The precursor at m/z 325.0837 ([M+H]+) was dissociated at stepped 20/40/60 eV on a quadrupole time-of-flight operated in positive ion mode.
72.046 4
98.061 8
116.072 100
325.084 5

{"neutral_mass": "324.0755", "formula": "C12H15F3N2O3S", "fragments": "116.072 C5H10NO2+; 98.061 C5H8NO+; 72.046 C3H6NO+", "smiles": "CC(O)C(=O)NCCN=S(=O)(c1ccccc1)C(F)(F)F"}
